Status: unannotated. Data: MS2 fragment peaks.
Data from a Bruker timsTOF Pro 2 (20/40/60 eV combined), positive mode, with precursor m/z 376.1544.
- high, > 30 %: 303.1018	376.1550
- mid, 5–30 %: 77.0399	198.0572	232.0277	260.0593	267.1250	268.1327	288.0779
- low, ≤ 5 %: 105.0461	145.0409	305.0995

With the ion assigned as [M+H]+, the free molecule has mass 376.1544 - 1.0073 = 375.1471.
The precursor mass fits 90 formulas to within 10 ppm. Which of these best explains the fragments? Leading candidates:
C13H19F2N7O4 +1.2 ppm, 98%
C16H21N7O2S -1.7 ppm, 98%
C18H22ClN5O2 +2.5 ppm, 98%
No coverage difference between C18H22ClN5O2 and C13H19F2N7O4 was observed; formula = C18H22ClN5O2 (+2.5 ppm, RDBE 10).
Peak-by-peak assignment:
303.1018 C15H16ClN4O+, loss of C3H7NO
260.0593 C13H11ClN3O+, loss of C5H12N2O
232.0277 C11H7ClN3O+, loss of C7H16N2O
77.0399 C6H5+, loss of C12H18ClN5O2; phenyl
Which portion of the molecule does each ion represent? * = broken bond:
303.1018 *CN1CCN(c2cnn(-c3ccccc3)c(=O)c2Cl)CC1
77.0399 *c1ccccc1
Output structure CN(C)C(=O)CN1CCN(c2cnn(-c3ccccc3)c(=O)c2Cl)CC1, formula C18H22ClN5O2.
